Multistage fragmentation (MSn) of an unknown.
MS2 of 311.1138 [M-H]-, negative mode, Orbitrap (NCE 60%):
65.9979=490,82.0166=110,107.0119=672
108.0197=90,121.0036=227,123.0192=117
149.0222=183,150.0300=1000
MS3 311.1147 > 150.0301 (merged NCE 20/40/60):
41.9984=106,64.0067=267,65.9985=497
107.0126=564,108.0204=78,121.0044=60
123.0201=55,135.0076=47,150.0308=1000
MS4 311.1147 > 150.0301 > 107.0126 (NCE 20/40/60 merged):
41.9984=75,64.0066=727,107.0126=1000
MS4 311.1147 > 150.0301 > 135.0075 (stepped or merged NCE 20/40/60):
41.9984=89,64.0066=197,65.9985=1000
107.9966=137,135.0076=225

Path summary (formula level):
C16H15N4O3- -(C10H11NO)-> C6H4N3O2- -(C2H3O)-> C4HN3O-
C16H15N4O3- -(C10H11NO)-> C6H4N3O2- -(CH3)-> C5HN3O2-
1. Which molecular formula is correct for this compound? C16H16N4O3
2. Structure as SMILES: c1nc2onc(C)c2c(=O)n1CC(=O)Nc1ccc(CC)cc1
3. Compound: N-(4-ETHYLPHENYL)-2-{3-METHYL-4-OXO-4H,5H-[1,2]OXAZOLO[5,4-D]PYRIMIDIN-5-YL}ACETAMIDE
